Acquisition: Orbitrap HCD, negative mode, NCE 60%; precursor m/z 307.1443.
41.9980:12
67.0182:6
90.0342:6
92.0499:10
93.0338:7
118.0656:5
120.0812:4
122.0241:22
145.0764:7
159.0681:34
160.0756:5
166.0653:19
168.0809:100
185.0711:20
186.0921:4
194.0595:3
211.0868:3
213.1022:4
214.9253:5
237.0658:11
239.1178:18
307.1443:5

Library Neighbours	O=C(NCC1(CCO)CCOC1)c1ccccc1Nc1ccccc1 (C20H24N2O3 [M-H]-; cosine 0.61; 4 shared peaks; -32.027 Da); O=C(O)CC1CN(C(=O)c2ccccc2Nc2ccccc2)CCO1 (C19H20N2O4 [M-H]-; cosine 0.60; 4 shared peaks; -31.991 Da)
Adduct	[M-H]-
Neutral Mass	308.1525
Formula	C19H20N2O2
Precursor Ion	C19H19N2O2-
Diagnostic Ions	41.9980 = cyanate
Smiles	CCN(C(=O)c1cccc(NC(=O)C2CC2)c1)c1ccccc1
Name	3-[(cyclopropylcarbonyl)amino]-N-ethyl-N-phenylbenzamide
